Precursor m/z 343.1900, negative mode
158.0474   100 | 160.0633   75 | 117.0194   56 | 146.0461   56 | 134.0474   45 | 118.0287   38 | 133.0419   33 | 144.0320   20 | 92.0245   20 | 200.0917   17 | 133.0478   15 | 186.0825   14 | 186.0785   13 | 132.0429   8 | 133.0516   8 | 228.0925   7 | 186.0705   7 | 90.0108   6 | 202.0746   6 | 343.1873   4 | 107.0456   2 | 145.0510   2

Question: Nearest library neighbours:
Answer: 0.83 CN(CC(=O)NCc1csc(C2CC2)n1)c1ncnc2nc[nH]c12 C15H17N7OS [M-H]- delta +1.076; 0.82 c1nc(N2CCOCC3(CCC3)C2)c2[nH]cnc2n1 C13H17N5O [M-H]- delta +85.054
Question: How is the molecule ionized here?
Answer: [M-H]-
Question: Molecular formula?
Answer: C17H24N6O2
Question: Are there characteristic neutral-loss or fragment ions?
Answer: 134.0474 = deprotonated adenine
Question: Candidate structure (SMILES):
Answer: CC1CN(C(=O)C2CCN(c3ncnc4nc[nH]c34)CC2)CC(C)O1
Question: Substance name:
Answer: 6-[4-(2,6-dimethylmorpholine-4-carbonyl)piperidin-1-yl]-7H-purine
Question: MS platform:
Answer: Bruker timsTOF Pro 2
Question: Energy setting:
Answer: 60 eV
Question: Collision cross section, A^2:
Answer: 181.3
